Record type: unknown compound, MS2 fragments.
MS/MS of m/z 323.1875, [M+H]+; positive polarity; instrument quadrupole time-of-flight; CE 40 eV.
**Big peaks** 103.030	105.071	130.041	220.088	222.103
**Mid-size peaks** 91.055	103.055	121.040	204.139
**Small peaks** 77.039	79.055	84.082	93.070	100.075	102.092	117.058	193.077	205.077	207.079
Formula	C19H22N4O
Smiles	N#Cc1ccnc(NCc2ccccc2CN2CCC(O)CC2)c1
Name	2-[({2-[(4-hydroxypiperidin-1-yl)methyl]phenyl}methyl)amino]pyridine-4-carbonitrile
